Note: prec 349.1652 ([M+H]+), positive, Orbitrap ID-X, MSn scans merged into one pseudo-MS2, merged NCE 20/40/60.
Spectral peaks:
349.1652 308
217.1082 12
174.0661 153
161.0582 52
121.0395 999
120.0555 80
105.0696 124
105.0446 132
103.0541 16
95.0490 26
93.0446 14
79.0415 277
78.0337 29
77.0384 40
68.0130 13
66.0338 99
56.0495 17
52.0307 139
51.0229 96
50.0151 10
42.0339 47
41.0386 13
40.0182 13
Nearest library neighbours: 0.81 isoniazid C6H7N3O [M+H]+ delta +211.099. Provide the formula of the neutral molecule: C20H20N4O2. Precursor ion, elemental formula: C20H21N4O2+. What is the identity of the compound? 2-(2-METHYLPHENYL)-1-{3-[3-(PYRIDIN-4-YL)-1,2,4-OXADIAZOL-5-YL]PYRROLIDIN-1-YL}ETHAN-1-ONE. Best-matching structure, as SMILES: Cc1ccccc1CC(=O)N1CCC(c2nc(-c3ccncc3)no2)C1.
